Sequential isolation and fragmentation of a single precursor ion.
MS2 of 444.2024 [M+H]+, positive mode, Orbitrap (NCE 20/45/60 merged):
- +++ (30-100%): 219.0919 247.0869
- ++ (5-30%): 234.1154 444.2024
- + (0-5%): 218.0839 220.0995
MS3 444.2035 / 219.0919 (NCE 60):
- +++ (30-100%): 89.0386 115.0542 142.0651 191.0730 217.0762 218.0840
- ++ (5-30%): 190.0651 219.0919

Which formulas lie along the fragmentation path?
C25H26N5O3+, minus C10H15N3O3 gives C15H11N2+
1. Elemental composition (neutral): C25H25N5O3
2. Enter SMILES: Cc1ccc2nc(-c3cccnc3)cc(C(=O)N3CCCC3CC3(C)NC(=O)NC3=O)c2c1
